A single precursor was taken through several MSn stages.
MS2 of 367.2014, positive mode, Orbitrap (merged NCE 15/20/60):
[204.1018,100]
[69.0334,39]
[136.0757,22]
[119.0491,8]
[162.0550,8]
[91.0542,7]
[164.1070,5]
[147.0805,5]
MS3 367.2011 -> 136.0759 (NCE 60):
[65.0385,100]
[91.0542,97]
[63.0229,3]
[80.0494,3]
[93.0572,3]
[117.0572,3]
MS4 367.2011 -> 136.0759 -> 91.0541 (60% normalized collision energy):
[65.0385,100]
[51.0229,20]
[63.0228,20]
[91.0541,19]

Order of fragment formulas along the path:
C22H27N2O3+ -(C14H17NO2)-> C8H10NO+ -(CH3NO)-> C7H7+
- which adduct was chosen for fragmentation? [M+H]+
- Elemental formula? C22H26N2O3
- Structure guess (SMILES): N(CCc1ccc2c(c1)CCO2)C(C)c1ccc2c(c1)OC(CC)C(=O)N2
